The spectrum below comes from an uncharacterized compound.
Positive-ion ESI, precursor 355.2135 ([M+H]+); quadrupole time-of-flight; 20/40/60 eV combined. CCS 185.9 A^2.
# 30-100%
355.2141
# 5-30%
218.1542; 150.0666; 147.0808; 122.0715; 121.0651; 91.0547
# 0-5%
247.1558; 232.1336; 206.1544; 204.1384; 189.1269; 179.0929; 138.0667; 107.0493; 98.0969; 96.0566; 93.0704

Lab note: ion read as [M+H]+, so M = 355.2135 - 1.0073 = 354.2062 Da.
Formula: C20H26N4O2, +1.8 ppm, RDBE 10 (one of 41 candidates at 10 ppm).
Fragment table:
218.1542 C14H20NO+, loss of C6H7N3O
150.0666 C7H8N3O+, loss of C13H19NO
147.0808 C10H11O+, loss of C10H16N4O
122.0715 C6H8N3+, loss of C14H19NO2
121.0651 C8H9O+, loss of C12H18N4O
98.0969 C6H12N+, loss of C14H15N3O2
91.0547 C7H7+, loss of C13H20N4O2; benzyl/tropylium
Annotation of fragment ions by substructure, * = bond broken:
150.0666 *C(=O)C1CCc2nncn2C1
147.0808 *CCC(*)c1ccccc1OC
122.0715 *C1CCc2nncn2C1
121.0651 *C(*)c1ccccc1OC
The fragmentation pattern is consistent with COc1ccccc1C1CCC(C)CN1C(=O)C1CCc2nncn2C1, formula C20H26N4O2.
